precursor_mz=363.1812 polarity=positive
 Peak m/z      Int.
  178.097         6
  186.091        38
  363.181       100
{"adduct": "[M+H]+", "candidate_formulas": "C21H22N4O2 (-1.0 ppm), C11H28F2N6OS2 (+1.4 ppm), C18H31FO2S2 (-2.8 ppm), C18H23FN4O3 (-4.1 ppm); 33 CHNOPSFCl formulas within 5 ppm", "formula": "C21H22N4O2", "precursor_ion": "C21H23N4O2+", "smiles": "Cc1cc(C(=O)N2CCCC(c3nc4ccccc4o3)C2)nc(C2CC2)n1", "instrument": "Orbitrap ID-X", "collision_energy": "NCE 20"}
